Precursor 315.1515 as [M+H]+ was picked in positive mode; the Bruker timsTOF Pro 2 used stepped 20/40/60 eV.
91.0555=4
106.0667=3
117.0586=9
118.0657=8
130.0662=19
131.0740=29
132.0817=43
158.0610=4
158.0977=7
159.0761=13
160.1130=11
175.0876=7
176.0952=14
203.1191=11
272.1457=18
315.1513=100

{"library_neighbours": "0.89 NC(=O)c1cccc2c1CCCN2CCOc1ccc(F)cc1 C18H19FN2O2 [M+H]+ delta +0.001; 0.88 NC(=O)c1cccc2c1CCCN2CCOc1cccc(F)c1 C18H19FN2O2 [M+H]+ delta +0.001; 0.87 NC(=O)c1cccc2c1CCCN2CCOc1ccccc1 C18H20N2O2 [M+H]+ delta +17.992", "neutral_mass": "314.1431", "formula": "C18H19FN2O2", "precursor_ion": "C18H20FN2O2+", "fragments": "272.1457 C17H19FNO+, 118.0657 C8H8N+", "groups": "amide; aniline nitrogen; benzene ring; aryl fluoride", "smiles": "NC(=O)c1cccc2c1CCCN2CCOc1ccccc1F", "name": "1-[2-(2-fluorophenoxy)ethyl]-1,2,3,4-tetrahydroquinoline-5-carboxamide"}
